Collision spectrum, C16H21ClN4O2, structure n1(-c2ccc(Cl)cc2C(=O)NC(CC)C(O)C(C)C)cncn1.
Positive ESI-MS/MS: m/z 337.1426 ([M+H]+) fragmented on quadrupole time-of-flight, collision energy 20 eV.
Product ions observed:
| m/z | rel. int. |
|---|---|
| 206.0124 | 100 |
| 319.1326 | 25 |
| 97.1015 | 14 |
| 223.0389 | 9 |
| 337.1434 | 6 |
| 114.1281 | 3 |
CCS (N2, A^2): 180.9
